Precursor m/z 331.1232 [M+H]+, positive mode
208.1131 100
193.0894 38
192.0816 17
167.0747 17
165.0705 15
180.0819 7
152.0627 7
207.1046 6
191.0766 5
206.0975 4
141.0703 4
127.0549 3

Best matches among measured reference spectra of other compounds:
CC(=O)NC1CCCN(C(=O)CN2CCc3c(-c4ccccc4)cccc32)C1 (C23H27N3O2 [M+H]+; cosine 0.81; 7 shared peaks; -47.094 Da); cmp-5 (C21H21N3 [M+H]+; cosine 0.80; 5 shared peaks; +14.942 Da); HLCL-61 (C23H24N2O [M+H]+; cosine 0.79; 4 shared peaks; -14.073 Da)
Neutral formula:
C16H18N4O2S
Q: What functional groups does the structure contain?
sulfonamide, benzene ring
Elucidated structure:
CC(C)(NS(C)(=O)=O)c1cn(-c2cccc3ccccc23)nn1
Instrument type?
Bruker timsTOF Pro 2
Energy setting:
20/40/60 eV combined
Collision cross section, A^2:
255.8
